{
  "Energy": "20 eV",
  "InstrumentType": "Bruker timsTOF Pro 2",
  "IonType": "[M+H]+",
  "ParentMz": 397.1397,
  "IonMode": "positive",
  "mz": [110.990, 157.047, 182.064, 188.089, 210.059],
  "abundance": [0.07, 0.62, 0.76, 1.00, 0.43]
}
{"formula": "C19H22F2N2O3S", "groups": "amide, benzene ring, thiophene", "name": "N-{[4-(difluoromethoxy)phenyl]methyl}-N,3-dimethyl-2-[(thiophen-2-yl)formamido]butanamide", "smiles": "CC(C)C(NC(=O)c1cccs1)C(=O)N(C)Cc1ccc(OC(F)F)cc1"}
